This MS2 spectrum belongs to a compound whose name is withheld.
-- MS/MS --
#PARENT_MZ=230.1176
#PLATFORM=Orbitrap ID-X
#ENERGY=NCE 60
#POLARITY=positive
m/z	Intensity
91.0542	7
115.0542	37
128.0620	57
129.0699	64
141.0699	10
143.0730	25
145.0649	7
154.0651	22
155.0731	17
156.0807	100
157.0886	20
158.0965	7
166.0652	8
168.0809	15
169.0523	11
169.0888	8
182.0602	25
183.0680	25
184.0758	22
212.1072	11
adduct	[M+H]+
formula	C14H15NO2
smiles	CCn1cc(-c2ccccc2)c(C(=O)O)c1C
